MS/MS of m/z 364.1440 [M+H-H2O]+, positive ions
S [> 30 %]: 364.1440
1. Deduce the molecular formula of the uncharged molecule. C24H19N3O2
2. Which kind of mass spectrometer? Orbitrap ID-X
3. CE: NCE 20%
